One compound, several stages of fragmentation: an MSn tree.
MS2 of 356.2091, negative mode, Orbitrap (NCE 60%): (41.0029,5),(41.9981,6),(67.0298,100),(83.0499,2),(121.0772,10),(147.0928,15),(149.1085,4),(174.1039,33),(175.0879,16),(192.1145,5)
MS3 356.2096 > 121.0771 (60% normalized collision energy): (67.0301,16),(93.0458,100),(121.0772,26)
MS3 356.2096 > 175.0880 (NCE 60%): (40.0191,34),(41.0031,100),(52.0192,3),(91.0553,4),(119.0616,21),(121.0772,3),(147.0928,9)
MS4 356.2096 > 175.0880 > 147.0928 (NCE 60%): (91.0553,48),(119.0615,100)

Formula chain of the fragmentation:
C19H26N5O2- -(C12H17N3O2)-> C7H9N2-
C19H26N5O2- -(C9H15N3O)-> C10H11N2O- -(CO)-> C9H11N2-
Adduct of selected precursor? [M-H]-. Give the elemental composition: C19H27N5O2. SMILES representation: O=C(CCc1n[nH]c2c1CCCC2)NC1CC(Cn2cccn2)CC1O.
